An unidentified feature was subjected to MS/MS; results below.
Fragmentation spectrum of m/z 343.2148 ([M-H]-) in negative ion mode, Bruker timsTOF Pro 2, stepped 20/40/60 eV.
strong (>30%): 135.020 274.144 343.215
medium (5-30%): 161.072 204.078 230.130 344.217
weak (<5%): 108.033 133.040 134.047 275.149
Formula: C19H28N4O2
Smiles: C1CC(N2CCCC2)CN1C(=O)Nc1ccc(OC2CCCC2)nc1
